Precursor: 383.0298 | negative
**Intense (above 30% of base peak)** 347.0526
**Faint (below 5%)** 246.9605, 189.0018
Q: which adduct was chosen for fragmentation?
[M+Cl]-
Which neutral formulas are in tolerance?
C13H12ClF3N4O2 (+0.9 ppm), C13H20ClF3OS2 (+2.2 ppm), C15H21ClO3S2 (-4.8 ppm); 65 CHNOPSFCl formulas within 5 ppm
Formula:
C13H12ClF3N4O2
Annotated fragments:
347.0526 C13H11ClF3N4O2-
Neutral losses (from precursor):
ClH (hydrogen chloride) to 347.0526
Does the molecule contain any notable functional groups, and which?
amide, benzene ring, trifluoromethyl, aryl chloride
Structure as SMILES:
Cc1ccc(NC(=O)Cn2nc(C(F)(F)F)n(C)c2=O)cc1Cl
Which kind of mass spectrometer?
Orbitrap ID-X
Energy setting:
20% (normalized)
